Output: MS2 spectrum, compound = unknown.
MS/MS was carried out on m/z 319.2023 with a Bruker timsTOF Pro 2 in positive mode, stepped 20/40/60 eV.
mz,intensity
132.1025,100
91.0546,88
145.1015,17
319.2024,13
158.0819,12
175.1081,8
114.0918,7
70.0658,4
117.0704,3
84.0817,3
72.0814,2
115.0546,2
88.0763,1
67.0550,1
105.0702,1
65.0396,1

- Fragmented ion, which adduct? [M+H]+
- What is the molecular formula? C18H26N2O3
- Structure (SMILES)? C=CCCC(NC(=O)N1CC(C)OC(CO)C1)c1ccccc1
- Exam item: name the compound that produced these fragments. 2-(hydroxymethyl)-6-methyl-N-(1-phenylpent-4-en-1-yl)morpholine-4-carboxamide
